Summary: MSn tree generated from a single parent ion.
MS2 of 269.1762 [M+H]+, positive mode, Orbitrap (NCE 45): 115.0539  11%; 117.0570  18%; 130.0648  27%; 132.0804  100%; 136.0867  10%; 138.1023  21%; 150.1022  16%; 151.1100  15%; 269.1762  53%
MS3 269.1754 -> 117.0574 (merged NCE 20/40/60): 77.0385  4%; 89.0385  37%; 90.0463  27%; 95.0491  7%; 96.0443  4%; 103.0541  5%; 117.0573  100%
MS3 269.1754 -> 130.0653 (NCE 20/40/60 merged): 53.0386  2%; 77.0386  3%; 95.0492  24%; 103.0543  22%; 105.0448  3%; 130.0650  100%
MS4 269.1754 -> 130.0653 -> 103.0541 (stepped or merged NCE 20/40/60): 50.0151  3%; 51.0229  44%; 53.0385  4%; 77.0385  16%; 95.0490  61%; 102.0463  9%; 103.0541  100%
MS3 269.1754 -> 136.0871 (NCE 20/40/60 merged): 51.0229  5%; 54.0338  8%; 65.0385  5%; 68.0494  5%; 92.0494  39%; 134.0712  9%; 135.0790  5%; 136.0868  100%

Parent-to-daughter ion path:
C16H21N4+ -(C8H14N3)-> C8H7N+
C16H21N4+ -(C7H13N3)-> C9H8N+ -(CHN)-> C8H7+
C16H21N4+ -(C9H11N)-> C7H10N3+
Q: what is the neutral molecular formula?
C16H20N4
Identify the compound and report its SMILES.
CC(C)c1cc(N2CCCC2c2cccnc2)ncn1
